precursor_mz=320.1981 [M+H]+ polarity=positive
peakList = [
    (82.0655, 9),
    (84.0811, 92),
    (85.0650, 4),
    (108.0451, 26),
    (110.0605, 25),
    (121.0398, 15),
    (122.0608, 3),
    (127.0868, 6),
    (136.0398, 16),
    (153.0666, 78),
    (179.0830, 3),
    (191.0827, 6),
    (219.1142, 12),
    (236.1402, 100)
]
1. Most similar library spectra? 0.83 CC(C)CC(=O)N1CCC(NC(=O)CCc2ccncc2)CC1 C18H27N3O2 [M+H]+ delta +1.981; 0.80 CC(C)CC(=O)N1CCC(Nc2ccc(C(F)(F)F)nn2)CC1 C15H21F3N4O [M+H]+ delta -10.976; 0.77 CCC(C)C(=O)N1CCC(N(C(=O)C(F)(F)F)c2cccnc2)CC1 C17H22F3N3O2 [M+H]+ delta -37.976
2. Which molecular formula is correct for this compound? C17H25N3O3
3. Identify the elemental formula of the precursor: C17H26N3O3+
4. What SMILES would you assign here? C(C(=O)N1CCC(NC(=O)c2cccc(=O)n2C)CC1)C(C)C
5. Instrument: Bruker timsTOF Pro 2
6. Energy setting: 40 eV
